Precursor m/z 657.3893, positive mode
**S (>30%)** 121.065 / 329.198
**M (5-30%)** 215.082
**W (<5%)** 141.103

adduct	[2M+H]+
neutral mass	328.1899
formula	C18H24N4O2
diagnostic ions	121.065 = methoxybenzyl
smiles	c1cc(Cn2cc(C(=O)N3CCC(CNC)C3)cn2)ccc1OC
instrument	Bruker timsTOF Pro 2
collision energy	20/40/60 eV combined
ccs	251.3
